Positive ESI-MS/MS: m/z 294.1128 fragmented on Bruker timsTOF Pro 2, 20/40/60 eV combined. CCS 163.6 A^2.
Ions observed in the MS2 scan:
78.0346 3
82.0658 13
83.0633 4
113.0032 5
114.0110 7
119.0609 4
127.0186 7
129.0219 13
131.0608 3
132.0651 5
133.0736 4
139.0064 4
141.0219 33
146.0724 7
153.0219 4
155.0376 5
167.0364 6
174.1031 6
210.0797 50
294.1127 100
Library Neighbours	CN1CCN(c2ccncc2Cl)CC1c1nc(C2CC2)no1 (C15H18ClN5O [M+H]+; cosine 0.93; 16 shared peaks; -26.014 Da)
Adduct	[M+H]+
Formula	C13H16ClN5O
Fragments	210.0797 C10H13ClN3+; 174.1031 C10H12N3+; 167.0364 C8H8ClN2+; 155.0376 C7H8ClN2+; 141.0219 C6H6ClN2+; 129.0219 C5H6ClN2+; 114.0110 C5H5ClN+; 82.0658 C5H8N+
Smiles	Cc1noc(C2CN(c3ccncc3Cl)CCN2C)n1
Name	4-(3-chloropyridin-4-yl)-1-methyl-2-(3-methyl-1,2,4-oxadiazol-5-yl)piperazine
